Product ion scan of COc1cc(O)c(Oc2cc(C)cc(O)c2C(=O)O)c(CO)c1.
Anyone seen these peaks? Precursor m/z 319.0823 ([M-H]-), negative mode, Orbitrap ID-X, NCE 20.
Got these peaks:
#	Mass	INTENSITY
1	123.0452	27
2	257.0807	69
3	260.0676	380
4	275.0909	999
5	319.0803	273
